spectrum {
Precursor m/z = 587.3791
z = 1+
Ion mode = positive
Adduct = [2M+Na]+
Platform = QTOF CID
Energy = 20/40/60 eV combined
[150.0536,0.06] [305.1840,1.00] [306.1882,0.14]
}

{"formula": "C15H26N2O3", "fragments": "305.1840 C15H26N2NaO3+; 150.0536 C6H9NNaO2+", "groups": "carboxylic acid; amide; tertiary amine; pyrrolidine", "smiles": "CCN(C(=O)CN1CCC(C(=O)O)C1)C1CCCCC1"}
